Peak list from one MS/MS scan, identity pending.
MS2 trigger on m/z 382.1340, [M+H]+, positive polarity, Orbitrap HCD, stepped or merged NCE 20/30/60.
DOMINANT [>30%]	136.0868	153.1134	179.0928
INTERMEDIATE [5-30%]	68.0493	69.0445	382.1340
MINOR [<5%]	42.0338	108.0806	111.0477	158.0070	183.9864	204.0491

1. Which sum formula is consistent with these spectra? C16H20FN5O3S
2. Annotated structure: CCS(=O)(=O)c1cc(F)ccc1NC(=O)NC1CCCn2nc(C)nc21
